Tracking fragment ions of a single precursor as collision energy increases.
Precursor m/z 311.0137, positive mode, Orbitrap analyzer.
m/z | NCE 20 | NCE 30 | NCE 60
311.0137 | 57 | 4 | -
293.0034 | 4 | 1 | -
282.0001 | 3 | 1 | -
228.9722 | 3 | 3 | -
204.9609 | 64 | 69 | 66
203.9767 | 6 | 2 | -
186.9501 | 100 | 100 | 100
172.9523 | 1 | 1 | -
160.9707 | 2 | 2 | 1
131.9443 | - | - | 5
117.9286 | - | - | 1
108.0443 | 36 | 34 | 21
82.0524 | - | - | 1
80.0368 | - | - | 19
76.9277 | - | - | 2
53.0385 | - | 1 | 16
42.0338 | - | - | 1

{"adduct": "[M+H]+", "formula": "C11H11BrN4O2", "smiles": "Cc1ccc(C=NNC(=O)c2c(Br)cnn2C)o1", "name": "4-bromo-1-methyl-N'-[(5-methyl-2-furyl)methylene]-1H-pyrazole-5-carbohydrazide"}
